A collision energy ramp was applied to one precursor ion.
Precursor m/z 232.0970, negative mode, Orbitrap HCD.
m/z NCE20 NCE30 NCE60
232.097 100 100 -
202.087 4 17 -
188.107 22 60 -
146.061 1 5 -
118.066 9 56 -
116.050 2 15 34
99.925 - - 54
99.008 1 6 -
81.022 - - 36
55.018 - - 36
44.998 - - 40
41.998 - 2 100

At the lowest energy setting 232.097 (C13H14NO3-) is the base peak; at the highest, 41.998 (CNO-) is.
1. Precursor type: [M-H]-
2. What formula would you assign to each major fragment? 202.087 C12H12NO2-, 188.107 C12H14NO-, 118.066 C8H8N-, 116.050 C8H6N-, 81.022 C4H3NO-, 55.018 C3H3O-, 44.998 CHO2-, 41.998 CNO-
3. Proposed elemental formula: C13H15NO3
4. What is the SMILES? Cc1ccc(CN2CC(C(=O)O)CC2=O)cc1
